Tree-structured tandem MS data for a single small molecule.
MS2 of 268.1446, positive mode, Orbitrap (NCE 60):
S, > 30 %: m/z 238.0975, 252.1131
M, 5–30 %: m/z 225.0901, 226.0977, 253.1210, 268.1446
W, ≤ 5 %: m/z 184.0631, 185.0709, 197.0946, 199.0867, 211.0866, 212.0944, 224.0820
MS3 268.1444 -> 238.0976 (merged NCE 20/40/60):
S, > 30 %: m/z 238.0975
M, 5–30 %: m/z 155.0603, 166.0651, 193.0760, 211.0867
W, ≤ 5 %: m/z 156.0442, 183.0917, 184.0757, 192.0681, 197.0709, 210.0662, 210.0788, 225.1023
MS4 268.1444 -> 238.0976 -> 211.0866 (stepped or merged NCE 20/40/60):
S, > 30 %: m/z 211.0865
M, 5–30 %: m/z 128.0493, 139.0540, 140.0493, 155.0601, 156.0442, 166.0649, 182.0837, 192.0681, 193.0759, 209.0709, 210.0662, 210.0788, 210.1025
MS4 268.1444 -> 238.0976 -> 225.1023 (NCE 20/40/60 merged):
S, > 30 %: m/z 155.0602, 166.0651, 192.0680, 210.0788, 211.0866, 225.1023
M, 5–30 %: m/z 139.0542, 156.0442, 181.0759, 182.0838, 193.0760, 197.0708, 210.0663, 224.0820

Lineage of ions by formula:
C16H18N3O+ -(C2H6)-> C14H12N3O+ -(CHN)-> C13H11N2O+
Precursor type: [M+H]+. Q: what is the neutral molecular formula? C16H17N3O. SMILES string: CC(C)c1cc(-c2cncn2C)c2cccc(O)c2n1.
